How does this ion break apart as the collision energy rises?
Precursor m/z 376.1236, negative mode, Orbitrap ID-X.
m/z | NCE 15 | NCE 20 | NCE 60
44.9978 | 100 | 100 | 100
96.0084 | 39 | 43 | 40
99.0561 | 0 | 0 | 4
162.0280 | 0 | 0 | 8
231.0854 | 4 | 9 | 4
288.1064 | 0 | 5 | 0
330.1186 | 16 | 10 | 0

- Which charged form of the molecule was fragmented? [M+HCOO]-
- Neutral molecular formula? C13H16F3N5O2
- Structural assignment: CC(=O)NCC(=O)N1CCN(c2cc(C(F)(F)F)ncn2)CC1
